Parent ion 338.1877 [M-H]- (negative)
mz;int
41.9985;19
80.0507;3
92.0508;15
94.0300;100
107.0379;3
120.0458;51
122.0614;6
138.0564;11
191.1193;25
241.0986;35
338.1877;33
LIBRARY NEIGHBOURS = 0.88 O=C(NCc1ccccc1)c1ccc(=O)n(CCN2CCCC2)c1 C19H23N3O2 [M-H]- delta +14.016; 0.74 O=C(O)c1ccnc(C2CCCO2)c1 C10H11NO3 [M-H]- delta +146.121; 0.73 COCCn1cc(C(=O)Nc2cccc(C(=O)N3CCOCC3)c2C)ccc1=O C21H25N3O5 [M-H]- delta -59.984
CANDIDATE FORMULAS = C11H27FN7O2P (+0.6 ppm), C20H25N3O2 (+0.9 ppm), C17H29ClF3N (+2.7 ppm), C18H30NO3P (-4.0 ppm); 15 CHNOPSFCl formulas within 5 ppm
FORMULA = C20H25N3O2
DIAGNOSTIC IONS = 41.9985 = cyanate
RDBE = 10
SMILES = c1cc(NC(=O)c2ccc(=O)n(CCN3CCCC3)c2)ccc1CC
NAME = N-(4-ETHYLPHENYL)-6-OXO-1-[2-(PYRROLIDIN-1-YL)ETHYL]-1,6-DIHYDROPYRIDINE-3-CARBOXAMIDE
INSTRUMENT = Orbitrap ID-X
COLLISION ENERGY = NCE 45
